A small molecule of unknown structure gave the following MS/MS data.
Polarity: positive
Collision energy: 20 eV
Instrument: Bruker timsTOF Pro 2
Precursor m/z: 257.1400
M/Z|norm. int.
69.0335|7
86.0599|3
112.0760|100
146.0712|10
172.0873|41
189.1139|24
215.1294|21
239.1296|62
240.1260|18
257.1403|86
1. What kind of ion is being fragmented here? [M+H]+
2. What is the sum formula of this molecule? C14H16N4O
3. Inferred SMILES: CC1CC(=O)NCCN1c1cnc2ccccc2n1
